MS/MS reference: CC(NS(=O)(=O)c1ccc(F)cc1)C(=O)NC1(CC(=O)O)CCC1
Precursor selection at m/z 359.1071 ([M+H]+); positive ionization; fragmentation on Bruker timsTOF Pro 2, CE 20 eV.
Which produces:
idx	M/Z	Relative intensity
1	299.0867	100
2	341.0969	74
3	202.0337	49
4	95.0493	26
5	70.0655	16
6	113.0602	13
7	247.0549	8
8	140.0709	7
9	359.1081	6
10	301.0824	5
11	130.0868	3
12	204.0303	3
